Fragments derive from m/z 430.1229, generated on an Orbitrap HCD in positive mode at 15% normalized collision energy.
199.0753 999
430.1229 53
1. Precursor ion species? [M+H]+
2. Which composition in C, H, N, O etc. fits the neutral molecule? C21H20FN3O4S
3. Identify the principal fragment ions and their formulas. 199.0753 C13H11O2+
4. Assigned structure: CCOc1ccc2ccccc2c1C(=O)Nc1cc2c(cc1F)N(C)S(=O)(=O)N2C
